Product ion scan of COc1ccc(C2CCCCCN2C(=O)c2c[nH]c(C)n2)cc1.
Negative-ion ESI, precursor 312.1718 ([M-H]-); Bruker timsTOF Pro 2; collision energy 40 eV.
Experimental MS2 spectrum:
+++, above 30% of base peak: 118.0294 188.1083 [C12H14NO-] 240.0782 [C13H10N3O2-] 312.1722 [C18H22N3O2-]. ++, 5-30%: 80.0387 [C4H4N2-] 81.0465 [C4H5N2-] 108.0330 [C5H4N2O-] 120.0453 146.0616 [C9H8NO-] 160.0771 [C10H10NO-] 198.0798 [C12H10N2O-] 228.0782 [C12H10N3O2-].
CCS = 183.5
